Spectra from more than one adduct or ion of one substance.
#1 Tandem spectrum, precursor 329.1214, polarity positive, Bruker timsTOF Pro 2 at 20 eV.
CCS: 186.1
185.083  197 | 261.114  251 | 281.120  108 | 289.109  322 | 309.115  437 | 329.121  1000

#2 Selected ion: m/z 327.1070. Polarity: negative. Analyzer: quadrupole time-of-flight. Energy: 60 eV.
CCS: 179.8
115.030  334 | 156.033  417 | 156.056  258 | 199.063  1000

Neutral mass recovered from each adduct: 328.1141 from 329.1214 as [M+H]+; 328.1143 from 327.1070 as [M-H]-.
{"formula": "C17H14F2N4O", "fragments": "from the [M+H]+ precursor, 309.115 C17H14FN4O+; 289.109 C17H13N4O+; 281.120 C16H14FN4+; 261.114 C16H13N4+; 185.083 C10H9N4+", "smiles": "Cc1nc(-c2cccc(NC(=O)C(F)(F)c3ccccc3)c2)n[nH]1"}
